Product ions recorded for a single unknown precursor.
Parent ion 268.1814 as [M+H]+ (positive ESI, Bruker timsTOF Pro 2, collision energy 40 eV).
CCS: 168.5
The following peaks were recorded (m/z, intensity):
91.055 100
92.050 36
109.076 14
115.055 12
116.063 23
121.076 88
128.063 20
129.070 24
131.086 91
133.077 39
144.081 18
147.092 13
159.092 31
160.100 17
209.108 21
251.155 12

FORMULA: C17H21N3
SMILES: Cc1ccnc(N2CC(CN)C(c3ccccc3)C2)c1
